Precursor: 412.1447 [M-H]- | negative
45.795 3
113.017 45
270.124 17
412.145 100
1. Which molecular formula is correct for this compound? C20H23N5O3S
2. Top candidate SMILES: Cc1csc(NC(=O)CN2CCC3(CC2)NC(=O)N(Cc2ccccc2)C3=O)n1
3. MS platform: Orbitrap ID-X
4. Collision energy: NCE 20
